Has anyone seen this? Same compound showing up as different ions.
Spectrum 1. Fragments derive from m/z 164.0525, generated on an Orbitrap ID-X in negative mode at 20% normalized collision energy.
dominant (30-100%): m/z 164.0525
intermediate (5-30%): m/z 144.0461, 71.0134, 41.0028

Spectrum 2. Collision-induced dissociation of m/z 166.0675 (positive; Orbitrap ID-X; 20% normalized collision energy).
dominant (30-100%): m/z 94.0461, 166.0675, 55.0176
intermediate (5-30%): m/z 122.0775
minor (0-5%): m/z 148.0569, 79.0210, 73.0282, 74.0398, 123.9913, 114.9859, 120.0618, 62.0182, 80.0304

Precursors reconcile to 165.0598 from 164.0525 as [M-H]-, 165.0602 from 166.0675 as [M+H]+.
FORMULA: C6H9F2NO2
FRAGMENTS: from the [M-H]- precursor, 144.0461 C6H7FNO2-, 71.0134 C3H3O2-, 41.0028 C2HO-
SMILES: O=C(O)C1CN(CC(F)F)C1
